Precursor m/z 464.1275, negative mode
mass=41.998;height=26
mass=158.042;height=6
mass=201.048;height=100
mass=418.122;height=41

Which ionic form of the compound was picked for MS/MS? [M+HCOO]-. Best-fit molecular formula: C20H19F2N3O5. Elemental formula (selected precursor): C21H20F2N3O7-. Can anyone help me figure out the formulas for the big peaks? 418.122 C20H18F2N3O5-, 201.048 C8H7F2N2O2-, 158.042 C7H6F2NO-, 41.998 CNO-. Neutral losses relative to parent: CH2O2 (formic acid from the adduct) to 418.122. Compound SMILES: O=C(Nc1ccc(OC(F)F)cc1)NC1CC(=O)N(c2ccc3c(c2)OCCO3)C1. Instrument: Orbitrap ID-X. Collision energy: NCE 15%.
